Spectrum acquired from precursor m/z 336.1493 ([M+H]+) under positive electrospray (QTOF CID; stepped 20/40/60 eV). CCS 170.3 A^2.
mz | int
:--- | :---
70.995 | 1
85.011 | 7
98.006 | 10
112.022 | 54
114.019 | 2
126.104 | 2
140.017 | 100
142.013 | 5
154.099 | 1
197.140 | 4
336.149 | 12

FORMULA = C15H21N5O2S
PRECURSOR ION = C15H22N5O2S+
FRAGMENTS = 197.140 C9H17N4O+, 140.017 C6H6NOS+, 112.022 C5H6NS+, 98.006 C4H4NS+
SMILES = CC(C)c1n[nH]c(C2CN(C(=O)CCc3cscn3)CCO2)n1
